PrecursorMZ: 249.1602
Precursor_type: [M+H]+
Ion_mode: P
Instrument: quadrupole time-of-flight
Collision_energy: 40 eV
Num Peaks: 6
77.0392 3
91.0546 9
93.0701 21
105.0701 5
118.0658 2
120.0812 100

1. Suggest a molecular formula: C14H20N2O2
2. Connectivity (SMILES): CC(=O)NCc1ccccc1CN1CCOCC1
3. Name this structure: N-({2-[(morpholin-4-yl)methyl]phenyl}methyl)acetamide
